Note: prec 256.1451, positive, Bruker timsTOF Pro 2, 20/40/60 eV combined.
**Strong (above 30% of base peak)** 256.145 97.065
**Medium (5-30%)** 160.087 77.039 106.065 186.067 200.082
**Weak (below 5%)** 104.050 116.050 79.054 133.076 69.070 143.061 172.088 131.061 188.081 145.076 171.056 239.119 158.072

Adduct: [M+H]+
Which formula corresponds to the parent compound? C15H17N3O
Which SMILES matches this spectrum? C1(C)(C)CC1C(=O)Nc1cnn(-c2ccccc2)c1
